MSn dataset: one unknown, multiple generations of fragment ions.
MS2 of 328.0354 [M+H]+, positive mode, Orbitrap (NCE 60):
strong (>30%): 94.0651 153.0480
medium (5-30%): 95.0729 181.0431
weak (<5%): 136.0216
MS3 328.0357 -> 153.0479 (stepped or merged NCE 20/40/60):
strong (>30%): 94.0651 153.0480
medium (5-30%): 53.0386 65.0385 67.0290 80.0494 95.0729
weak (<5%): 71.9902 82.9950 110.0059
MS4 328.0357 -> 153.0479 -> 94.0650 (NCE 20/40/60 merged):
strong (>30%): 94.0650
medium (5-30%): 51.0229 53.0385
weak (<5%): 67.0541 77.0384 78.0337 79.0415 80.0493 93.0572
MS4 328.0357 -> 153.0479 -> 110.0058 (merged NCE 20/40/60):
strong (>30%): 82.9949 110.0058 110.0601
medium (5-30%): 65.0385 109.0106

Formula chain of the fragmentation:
C11H14N5OS3+ -(C4H5N3OS2)-> C7H9N2S+ -(CHNS)-> C6H8N+
C11H14N5OS3+ -(C4H5N3OS2)-> C7H9N2S+ -(C2H5N)-> C5H4NS+
Chemical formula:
C11H13N5OS3
Molecular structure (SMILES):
CSc1nnc(NC(=O)CSc2nc(C)cc(C)n2)s1
